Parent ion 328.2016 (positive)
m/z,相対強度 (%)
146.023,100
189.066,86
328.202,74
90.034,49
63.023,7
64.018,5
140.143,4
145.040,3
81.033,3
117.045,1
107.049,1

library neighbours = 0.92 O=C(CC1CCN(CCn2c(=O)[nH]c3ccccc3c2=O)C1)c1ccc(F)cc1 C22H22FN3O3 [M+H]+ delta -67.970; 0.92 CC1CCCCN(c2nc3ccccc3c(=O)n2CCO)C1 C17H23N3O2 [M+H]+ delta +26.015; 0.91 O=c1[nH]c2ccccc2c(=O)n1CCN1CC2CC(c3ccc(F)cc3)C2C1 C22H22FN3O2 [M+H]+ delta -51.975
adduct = [M+H]+
formula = C19H25N3O2
fragments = 189.066 C10H9N2O2+; 140.143 C9H18N+; 63.023 C5H3+
groups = alcohol; benzene ring; piperidine; pyrimidine
smiles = O=c1c2ccccc2nc(N2CCC3CCCCC3C2)n1CCO
instrument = Orbitrap ID-X, MSn scans merged into one pseudo-MS2
collision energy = merged NCE 15/20/40/45/60
